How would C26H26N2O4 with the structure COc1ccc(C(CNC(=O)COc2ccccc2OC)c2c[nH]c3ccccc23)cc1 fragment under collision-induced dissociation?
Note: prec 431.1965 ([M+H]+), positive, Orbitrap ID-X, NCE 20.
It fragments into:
pk 125.0596 5 C7H9O2+; pk 137.0598 5 C8H9O2+; pk 150.0913 9 C9H12NO+; pk 162.0913 25 C10H12NO+; pk 180.0690 2 C12H8N2+; pk 190.0862 3 C11H12NO2+; pk 191.0940 6 C11H13NO2+; pk 250.1222 2 C17H16NO+; pk 286.1437 2 C17H20NO3+; pk 314.1384 100 C18H20NO4+; pk 323.1388 4 C19H19N2O3+
